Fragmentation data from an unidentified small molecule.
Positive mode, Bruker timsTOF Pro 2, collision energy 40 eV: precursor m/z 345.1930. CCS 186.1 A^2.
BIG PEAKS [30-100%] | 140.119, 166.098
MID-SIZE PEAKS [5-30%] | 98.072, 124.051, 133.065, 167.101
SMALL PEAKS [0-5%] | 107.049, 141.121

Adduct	[M+H]+
Precursor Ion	C18H25N4O3+
Fragments	166.098 C8H12N3O+, 140.119 C7H14N3+, 133.065 C9H9O+, 124.051 C5H6N3O+, 98.072 C4H8N3+
Formula	C18H24N4O3
Smiles	CCCc1cc(NC(=O)NC2c3ccccc3OCC2CO)n(C)n1
